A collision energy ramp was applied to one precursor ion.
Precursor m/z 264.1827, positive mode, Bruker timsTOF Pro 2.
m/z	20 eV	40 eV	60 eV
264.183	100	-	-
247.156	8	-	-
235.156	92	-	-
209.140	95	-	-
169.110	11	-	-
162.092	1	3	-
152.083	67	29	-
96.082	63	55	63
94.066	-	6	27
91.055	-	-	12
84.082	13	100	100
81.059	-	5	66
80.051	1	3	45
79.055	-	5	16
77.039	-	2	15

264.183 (C13H22N5O+) rules the low-energy spectrum, and 84.082 (C5H10N+) rules the high-energy one.
How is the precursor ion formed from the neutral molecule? [M+H]+
Key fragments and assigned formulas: 235.156 C12H19N4O+, 209.140 C10H17N4O+, 169.110 C7H13N4O+, 152.083 C7H10N3O+, 96.082 C6H10N+, 94.066 C6H8N+, 84.082 C5H10N+, 81.059 C5H7N+
Which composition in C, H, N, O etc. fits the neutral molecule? C13H21N5O
What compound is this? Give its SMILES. CCc1c(C(=O)NC2CC3(C2)CC3N)nnn1CC
